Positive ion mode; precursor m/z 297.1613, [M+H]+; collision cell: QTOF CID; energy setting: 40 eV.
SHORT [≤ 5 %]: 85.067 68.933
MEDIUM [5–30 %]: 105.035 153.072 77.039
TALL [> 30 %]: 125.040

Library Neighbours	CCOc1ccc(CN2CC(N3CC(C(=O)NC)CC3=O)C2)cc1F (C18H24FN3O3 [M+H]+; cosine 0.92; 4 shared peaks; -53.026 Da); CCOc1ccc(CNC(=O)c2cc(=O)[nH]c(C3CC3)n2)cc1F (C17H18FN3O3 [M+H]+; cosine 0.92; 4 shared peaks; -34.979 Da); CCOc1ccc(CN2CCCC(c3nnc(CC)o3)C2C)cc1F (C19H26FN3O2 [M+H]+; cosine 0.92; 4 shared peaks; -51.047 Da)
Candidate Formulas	C15H21FN2O3 (+1.4 ppm), C12H22F2N2O4 (-2.5 ppm), C15H24N2O2S (-6.2 ppm), C15H21F5 (-7.8 ppm); 24 CHNOPSFCl formulas within 10 ppm
Formula	C15H21FN2O3
Groups	urea, benzene ring, aryl fluoride
Smiles	CCOc1ccc(CNC(=O)NCC2CCOC2)cc1F
